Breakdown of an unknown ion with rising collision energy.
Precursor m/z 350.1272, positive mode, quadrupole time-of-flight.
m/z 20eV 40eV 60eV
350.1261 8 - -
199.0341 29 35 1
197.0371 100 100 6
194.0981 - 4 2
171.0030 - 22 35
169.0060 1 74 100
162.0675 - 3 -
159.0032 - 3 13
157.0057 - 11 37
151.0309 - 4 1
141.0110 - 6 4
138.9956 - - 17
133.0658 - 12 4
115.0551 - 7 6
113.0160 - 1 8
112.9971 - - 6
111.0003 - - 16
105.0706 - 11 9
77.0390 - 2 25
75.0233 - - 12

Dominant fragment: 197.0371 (C10H10ClO2+) at low energy, 169.0060 (C8H6ClO2+) at high energy.
ADDUCT: [M+H]+
FRAGMENTS: 197.0371 C10H10ClO2+, 169.0060 C8H6ClO2+, 157.0057 C7H6ClO2+, 138.9956 C7H4ClO+, 133.0658 C9H9O+, 111.0003 C6H4Cl+, 105.0706 C8H9+, 77.0390 C6H5+
FORMULA: C17H20ClN3O3
SMILES: OC1CC(NCc2cc(Cl)c3c(c2)OCCCO3)C1n1cccn1
